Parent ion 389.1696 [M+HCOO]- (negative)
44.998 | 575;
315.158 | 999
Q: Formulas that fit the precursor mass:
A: C15H20N8O2 (+1.4 ppm), C14H25ClN6O2 (-3.9 ppm), C15H28F3O3P (-4.1 ppm); 24 CHNOPSFCl formulas within 5 ppm
Q: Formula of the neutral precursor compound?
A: C15H20N8O2
Q: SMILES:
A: CN(C)CC(=O)N1CCN(C(=O)c2ccc(-n3cnnn3)cn2)CC1
Q: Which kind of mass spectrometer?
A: Orbitrap ID-X
Q: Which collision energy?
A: NCE 15
